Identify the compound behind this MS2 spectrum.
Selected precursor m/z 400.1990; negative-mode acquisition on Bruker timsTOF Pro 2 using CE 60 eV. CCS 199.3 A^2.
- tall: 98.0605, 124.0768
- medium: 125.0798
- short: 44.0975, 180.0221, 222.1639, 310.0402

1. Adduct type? [M+HCOO]-
2. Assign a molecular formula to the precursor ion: C20H26N5O4-
3. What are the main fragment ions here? 124.0768 C7H10NO-, 98.0605 C5H8NO-
4. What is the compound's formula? C19H25N5O2
5. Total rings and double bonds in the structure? 10
6. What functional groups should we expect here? amide, urea, benzene ring, pyrazole
7. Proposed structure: Cn1nc(CCNC(=O)N2CC(NC(=O)C3CCC3)C2)c2ccccc21
